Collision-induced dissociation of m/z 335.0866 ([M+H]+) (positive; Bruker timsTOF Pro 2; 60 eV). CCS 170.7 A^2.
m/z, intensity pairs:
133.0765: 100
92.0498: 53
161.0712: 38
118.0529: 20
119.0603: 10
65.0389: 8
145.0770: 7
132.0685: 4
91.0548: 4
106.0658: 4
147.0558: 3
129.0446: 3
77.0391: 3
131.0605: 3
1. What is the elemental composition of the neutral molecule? C16H15FN2O3S
2. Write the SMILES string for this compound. Cc1cc(S(=O)(=O)N2CC(=O)N(C)c3ccccc32)ccc1F
3. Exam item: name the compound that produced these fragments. 4-(4-fluoro-3-methylbenzenesulfonyl)-1-methyl-1,2,3,4-tetrahydroquinoxalin-2-one
